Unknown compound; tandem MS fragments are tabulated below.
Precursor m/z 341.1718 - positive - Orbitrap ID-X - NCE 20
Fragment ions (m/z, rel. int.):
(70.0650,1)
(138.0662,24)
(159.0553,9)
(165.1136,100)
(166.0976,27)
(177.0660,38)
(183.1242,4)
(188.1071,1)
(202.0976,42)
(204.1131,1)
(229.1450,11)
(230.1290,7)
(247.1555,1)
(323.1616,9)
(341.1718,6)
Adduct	[M+H]+
Formula	C17H20N6O2
Smiles	CCN(CCNC(=O)c1ccn[nH]1)C(=O)c1cc(C)cc2cn[nH]c12
